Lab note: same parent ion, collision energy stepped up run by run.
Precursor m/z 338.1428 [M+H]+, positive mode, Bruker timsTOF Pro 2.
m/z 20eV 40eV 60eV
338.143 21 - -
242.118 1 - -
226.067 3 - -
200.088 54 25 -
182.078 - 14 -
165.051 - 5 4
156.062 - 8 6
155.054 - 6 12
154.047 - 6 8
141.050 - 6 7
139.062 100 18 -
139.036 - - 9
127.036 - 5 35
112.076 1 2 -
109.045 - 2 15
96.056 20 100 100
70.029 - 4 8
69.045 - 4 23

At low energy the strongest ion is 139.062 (C5H7N4O+), but at high energy 96.056 (C4H6N3+) outgrows it.
Suggest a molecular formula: C15H17F2N5O2
Structure, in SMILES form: Cn1cnc(CNC(=O)N2CCOC(c3ccc(F)c(F)c3)C2)n1
